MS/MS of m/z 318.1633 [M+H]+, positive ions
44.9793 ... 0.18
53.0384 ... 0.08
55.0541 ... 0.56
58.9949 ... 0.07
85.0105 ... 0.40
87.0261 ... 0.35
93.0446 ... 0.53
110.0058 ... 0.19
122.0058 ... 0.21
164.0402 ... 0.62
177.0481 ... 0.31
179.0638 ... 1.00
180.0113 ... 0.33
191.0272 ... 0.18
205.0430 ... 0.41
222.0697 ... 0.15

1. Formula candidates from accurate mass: C17H23N3OS (-0.5 ppm), C12H26F2NO4P (-2.3 ppm), C13H26ClF2NO3 (-2.9 ppm), C10H20FN9S (+4.4 ppm), C12H18F3N7 (-4.9 ppm); 15 CHNOPSFCl formulas within 5 ppm
2. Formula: C17H23N3OS
3. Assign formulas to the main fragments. 179.0638 C9H11N2S+; 164.0402 C8H8N2S+; 55.0541 C4H7+
4. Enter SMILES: C1(C)CCC(NC(=O)c2sc(-n3cccc3)nc2CC)CC1
5. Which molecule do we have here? 4-ETHYL-N-(4-METHYLCYCLOHEXYL)-2-(1H-PYRROL-1-YL)-1,3-THIAZOLE-5-CARBOXAMIDE
6. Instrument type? Orbitrap ID-X
7. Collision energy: NCE 60
